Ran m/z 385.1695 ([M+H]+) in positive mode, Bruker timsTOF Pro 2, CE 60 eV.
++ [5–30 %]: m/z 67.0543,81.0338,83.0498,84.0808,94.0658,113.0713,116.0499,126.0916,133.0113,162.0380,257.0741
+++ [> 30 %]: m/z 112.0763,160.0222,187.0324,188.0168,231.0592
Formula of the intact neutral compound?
C20H24N4O2S
Which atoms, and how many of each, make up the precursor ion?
C20H25N4O2S+
What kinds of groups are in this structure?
amide, lactam, tertiary amine, benzene ring, piperazine, thiazole
Elucidated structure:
O=C1CCC(N2CCN(C(=O)c3nc(-c4ccccc4)cs3)CC2)CCN1
